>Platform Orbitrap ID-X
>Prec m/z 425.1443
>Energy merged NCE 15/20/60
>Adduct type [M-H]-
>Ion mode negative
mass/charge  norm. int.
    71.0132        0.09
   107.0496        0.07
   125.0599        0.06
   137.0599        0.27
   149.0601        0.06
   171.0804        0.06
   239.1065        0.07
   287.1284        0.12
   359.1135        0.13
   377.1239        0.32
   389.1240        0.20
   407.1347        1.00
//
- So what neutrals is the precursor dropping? H2O (water) to 407.1347; H4O2 (two waters) to 389.1240
- What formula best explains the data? C20H26O10
- Metabolite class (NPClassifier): Terpenoids / Triterpenoids
- What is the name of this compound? yadanziolide A
- What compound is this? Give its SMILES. CC1=CC(=O)C(O)C2(C)C1CC1OC(=O)C(O)C3(O)C4(CO)OCC13C2C(O)C4O
- Known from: Brucea javanica, Brucea mollis
